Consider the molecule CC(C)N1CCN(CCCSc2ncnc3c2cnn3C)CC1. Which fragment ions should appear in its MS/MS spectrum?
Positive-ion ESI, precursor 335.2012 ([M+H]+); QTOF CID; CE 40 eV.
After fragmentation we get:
141.139	999	C8H17N2+
207.070	802	C9H11N4S+
169.171	468	C10H21N2+
98.097	283	C6H12N+
179.039	84	C7H7N4S+
99.093	80	C5H11N2+
98.084	77	C5H10N2+
166.032	59	C6H6N4S+
84.081	54	C5H10N+
70.066	42	C4H8N+
127.123	39	C7H15N2+
167.038	37	C6H7N4S+
126.116	23	C7H14N2+
